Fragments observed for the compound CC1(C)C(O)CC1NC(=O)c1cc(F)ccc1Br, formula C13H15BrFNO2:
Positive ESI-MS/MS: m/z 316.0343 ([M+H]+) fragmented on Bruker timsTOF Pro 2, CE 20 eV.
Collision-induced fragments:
316.034[50]
298.024[24]
217.961[91]
200.935[100]
81.070[11]
CCS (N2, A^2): 159.6
